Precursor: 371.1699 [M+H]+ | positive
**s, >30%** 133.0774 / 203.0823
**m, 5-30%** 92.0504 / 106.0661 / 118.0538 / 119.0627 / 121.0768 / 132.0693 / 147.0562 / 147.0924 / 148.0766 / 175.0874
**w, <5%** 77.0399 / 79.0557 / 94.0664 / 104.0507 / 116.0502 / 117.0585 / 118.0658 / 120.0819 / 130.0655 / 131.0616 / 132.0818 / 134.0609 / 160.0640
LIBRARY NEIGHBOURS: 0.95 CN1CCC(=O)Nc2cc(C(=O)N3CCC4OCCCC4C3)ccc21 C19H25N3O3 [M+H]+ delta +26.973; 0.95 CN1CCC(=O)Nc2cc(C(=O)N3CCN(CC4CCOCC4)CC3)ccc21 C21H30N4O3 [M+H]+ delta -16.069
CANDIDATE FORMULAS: C17H21F3N4O2 (+2.6 ppm), C17H29F3OS2 (+3.9 ppm), C16H23FN4O5 (-7.1 ppm); 77 CHNOPSFCl formulas within 10 ppm
FORMULA: C17H21F3N4O2
FRAGMENTS: 203.0823 C11H11N2O2+
GROUPS: amide, lactam, tertiary amine, aniline nitrogen, benzene ring, piperazine, trifluoromethyl
SMILES: CN1CCC(=O)Nc2cc(C(=O)N3CCN(CC(F)(F)F)CC3)ccc21
INSTRUMENT: Bruker timsTOF Pro 2
COLLISION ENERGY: 60 eV
CCS: 191.0
